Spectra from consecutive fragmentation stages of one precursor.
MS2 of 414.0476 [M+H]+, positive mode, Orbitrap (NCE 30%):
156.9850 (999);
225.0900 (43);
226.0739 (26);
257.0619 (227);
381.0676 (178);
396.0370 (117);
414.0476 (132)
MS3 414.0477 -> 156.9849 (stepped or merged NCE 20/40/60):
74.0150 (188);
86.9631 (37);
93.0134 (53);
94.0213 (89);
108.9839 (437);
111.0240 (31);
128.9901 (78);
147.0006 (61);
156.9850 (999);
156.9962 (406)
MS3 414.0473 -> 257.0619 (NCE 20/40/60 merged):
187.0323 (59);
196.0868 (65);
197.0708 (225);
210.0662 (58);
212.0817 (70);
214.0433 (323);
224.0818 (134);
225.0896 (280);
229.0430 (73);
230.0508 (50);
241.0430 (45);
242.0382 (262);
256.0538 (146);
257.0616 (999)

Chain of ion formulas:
C20H14ClFN3O2S+ -(C13H11N3OS)-> C7H3ClFO+
Assigned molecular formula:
C20H13ClFN3O2S
Write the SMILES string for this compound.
c1cc(F)c(C(=O)Nc2ccc3c(c2)Sc2ncccc2C(=O)N3C)c(Cl)c1
